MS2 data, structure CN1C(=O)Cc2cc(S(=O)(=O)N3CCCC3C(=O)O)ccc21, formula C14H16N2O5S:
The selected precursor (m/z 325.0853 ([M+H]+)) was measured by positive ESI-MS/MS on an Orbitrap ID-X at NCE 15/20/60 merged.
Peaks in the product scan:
mz           abundance    assignment
210.0219     100          C9H8NO3S+
279.0800     89           C13H15N2O3S+
162.0549     64
70.0650      61           C4H8N+
164.0706     40
91.0541      37           C7H7+
146.0600     35           C9H8NO+
118.0651     28           C8H8N+
117.0572     20           C8H7N+
134.0600     10           C8H8NO+
325.0850     8            C14H17N2O5S+
269.1109     8
106.0650     6            C7H8N+
96.0807      5
122.0599     4
174.0662     3
79.0541      2
68.0494      2            C4H6N+
